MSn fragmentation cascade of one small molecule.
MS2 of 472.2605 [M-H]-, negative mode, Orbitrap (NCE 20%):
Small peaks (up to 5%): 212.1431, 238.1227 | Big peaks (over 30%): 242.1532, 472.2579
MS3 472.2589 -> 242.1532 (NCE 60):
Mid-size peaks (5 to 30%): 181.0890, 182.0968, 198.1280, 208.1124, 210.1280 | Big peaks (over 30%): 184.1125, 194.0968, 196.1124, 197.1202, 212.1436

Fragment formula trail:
C29H34N3O3- -(C13H14N2O2)-> C16H20NO-
Formula	C29H35N3O3
Smiles	CCc1cccc2c3c([nH]c12)C(CC)(CC(=O)NCC1CC(=O)N(Cc2ccccc2)C1)OCC3
